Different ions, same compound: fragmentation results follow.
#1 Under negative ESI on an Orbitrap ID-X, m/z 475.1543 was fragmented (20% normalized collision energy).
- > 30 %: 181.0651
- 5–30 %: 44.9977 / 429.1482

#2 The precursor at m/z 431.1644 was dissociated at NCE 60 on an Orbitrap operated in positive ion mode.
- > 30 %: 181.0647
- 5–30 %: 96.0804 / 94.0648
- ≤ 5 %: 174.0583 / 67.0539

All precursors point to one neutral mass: 430.1561 from 475.1543 as [M+HCOO]-, 430.1571 from 431.1644 as [M+H]+.
{"formula": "C22H26N2O5S", "fragments": "from the [M+H]+ precursor, 181.0647 C13H9O+, 174.0583 C7H12NO2S+, 96.0804 C6H10N+, 94.0648 C6H8N+", "smiles": "O=S(C)(=O)N1CCC(CNC(=O)C2c3ccccc3Oc3ccccc32)(OC)CC1"}
